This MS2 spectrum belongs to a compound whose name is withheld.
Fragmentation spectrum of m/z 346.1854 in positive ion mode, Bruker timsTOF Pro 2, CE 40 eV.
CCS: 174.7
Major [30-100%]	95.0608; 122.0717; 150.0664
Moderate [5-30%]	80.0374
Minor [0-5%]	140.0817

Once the [M+H]+ adduct is accounted for, M = 346.1854 - 1.0073 = 345.1781 Da.
Of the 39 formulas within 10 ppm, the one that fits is C15H22F3N5O (+1.4 ppm, RDBE 6).
Fragments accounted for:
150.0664 C7H8N3O+, loss of C8H15F3N2
122.0717 C6H8N3+, loss of C9H15F3N2O
80.0374 C4H4N2+, loss of C11H19F3N3O
Which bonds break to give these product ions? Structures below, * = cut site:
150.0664 *C(=O)c1cnc(N(C)C)cn1
122.0717 *c1cnc(N(C)C)cn1
80.0374 *c1cnc(*)cn1
Pretty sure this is FC(F)(F)CN1CCN(C(=O)c2cnc(N(C)C)cn2)CC(C)C1 - formula checks out as C15H22F3N5O.
